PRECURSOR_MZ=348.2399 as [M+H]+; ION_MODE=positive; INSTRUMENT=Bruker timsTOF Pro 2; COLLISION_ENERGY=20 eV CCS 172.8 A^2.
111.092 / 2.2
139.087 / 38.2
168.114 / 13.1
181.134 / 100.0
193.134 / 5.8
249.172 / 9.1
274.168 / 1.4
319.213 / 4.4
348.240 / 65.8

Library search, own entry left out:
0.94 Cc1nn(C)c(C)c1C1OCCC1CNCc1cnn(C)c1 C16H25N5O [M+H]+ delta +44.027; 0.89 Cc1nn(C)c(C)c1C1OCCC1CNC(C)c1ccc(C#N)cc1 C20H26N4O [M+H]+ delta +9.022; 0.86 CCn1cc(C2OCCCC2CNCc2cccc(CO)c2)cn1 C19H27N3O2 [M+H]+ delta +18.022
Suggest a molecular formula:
C18H29N5O2
Label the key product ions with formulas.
181.134 C10H17N2O+; 168.114 C8H14N3O+; 139.087 C7H11N2O+
Sum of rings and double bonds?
7
Structural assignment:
COCCn1cc(CNCC2CCOC2c2c(C)nn(C)c2C)cn1
